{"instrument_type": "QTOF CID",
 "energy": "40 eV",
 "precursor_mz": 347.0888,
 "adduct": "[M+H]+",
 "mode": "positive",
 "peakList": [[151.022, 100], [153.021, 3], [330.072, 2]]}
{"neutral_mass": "346.0810", "formula": "C17H18N2O2S2", "groups": "amide; thiophene", "smiles": "NC(=O)c1c(NC(=O)c2cc3c(s2)CCC3)sc2c1CCCC2"}
